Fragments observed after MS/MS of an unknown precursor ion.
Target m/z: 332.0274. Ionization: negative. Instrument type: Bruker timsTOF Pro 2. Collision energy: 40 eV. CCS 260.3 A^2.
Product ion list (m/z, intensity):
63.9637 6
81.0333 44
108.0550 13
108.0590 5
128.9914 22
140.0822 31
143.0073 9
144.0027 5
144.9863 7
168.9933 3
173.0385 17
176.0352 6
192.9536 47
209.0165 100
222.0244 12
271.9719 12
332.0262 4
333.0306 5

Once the [M-H]- adduct is accounted for, M = 332.0274 + 1.0073 = 333.0347 Da.
Formula: C12H13ClFN3O3S, -1.0 ppm, RDBE 7 (one of 93 candidates at 10 ppm).
Annotated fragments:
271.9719 C9H4ClFN3O2S-, loss of C3H8O
192.9536 C6H3ClFO2S-, loss of C6H9N3O
140.0822 C6H10N3O-, loss of C6H2ClFO2S
128.9914 C6H3ClF-, loss of C6H9N3O3S
108.0550 C5H6N3-, loss of C7H6ClFO3S
63.9637 O2S-, loss of C12H12ClFN3O
Each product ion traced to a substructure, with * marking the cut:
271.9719 *n1ccc(NS(=O)(=O)c2cc(F)ccc2Cl)n1
192.9536 *S(=O)(=O)c1cc(F)ccc1Cl
140.0822 *Nc1ccn(CCOC)n1
128.9914 *c1cc(F)ccc1Cl
Spectrum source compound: COCCn1ccc(NS(=O)(=O)c2cc(F)ccc2Cl)n1, C12H13ClFN3O3S.
Positional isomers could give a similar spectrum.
